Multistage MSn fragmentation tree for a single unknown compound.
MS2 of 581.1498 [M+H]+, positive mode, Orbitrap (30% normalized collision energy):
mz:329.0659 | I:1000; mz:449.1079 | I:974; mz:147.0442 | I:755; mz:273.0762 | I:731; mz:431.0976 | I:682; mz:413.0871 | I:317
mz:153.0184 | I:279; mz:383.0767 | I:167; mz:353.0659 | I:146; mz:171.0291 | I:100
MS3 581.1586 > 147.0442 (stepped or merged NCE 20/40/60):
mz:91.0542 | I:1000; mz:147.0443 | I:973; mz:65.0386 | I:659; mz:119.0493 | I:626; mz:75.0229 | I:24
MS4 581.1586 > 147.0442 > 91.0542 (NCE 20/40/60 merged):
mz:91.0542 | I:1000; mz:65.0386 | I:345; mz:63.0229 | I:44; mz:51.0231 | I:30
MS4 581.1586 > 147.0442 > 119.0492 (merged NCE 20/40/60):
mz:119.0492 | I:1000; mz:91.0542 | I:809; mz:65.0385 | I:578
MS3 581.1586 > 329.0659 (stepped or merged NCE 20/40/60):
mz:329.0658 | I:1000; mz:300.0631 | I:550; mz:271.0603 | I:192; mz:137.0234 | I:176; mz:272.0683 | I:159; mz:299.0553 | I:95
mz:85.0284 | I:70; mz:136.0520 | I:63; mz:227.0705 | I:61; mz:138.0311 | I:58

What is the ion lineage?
C26H29O15+ -(C17H22O13)-> C9H7O2+ -(C2O2)-> C7H7+
C26H29O15+ -(C17H22O13)-> C9H7O2+ -(CO)-> C8H7O+
C26H29O15+ -(C9H16O8)-> C17H13O7+
{"formula": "C26H28O15", "name": "2''-O-beta-D-Xylopyranosylorientin", "smiles": "O=c1cc(-c2ccc(O)c(O)c2)oc2c(C3OC(CO)C(O)C(O)C3OC3OCC(O)C(O)C3O)c(O)cc(O)c12", "main_family": "Ranunculaceae"}
